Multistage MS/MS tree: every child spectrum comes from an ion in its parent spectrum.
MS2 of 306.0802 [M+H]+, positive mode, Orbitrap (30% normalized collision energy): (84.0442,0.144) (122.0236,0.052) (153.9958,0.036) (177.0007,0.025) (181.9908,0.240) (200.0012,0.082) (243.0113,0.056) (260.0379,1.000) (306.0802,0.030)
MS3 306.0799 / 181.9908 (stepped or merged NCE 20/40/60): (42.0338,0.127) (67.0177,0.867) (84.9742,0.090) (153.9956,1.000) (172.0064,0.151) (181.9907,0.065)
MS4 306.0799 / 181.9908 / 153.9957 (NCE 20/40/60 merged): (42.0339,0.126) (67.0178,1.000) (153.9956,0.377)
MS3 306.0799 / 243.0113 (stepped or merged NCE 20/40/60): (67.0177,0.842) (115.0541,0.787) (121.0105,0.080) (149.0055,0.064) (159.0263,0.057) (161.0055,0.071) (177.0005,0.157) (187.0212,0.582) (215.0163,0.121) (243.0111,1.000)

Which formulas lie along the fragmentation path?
C15H16NO4S+, minus C8H12O gives C7H4NO3S+, minus CO gives C6H4NO2S+
C15H16NO4S+, minus C2H9NO gives C13H7O3S+
{"formula": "C15H15NO4S", "smiles": "CCOC(=O)c1c(C)[nH]c(=O)c(Sc2ccccc2)c1O"}
